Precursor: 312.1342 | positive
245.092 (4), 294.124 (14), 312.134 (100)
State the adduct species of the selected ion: [M+H]+. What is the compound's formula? C17H17N3O3. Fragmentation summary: 294.124 C17H16N3O2+. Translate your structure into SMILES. Cc1cc(C(=O)Nc2ccc3c(c2)OCCO3)nc(C2CC2)n1. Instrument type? Orbitrap ID-X. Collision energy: NCE 20.
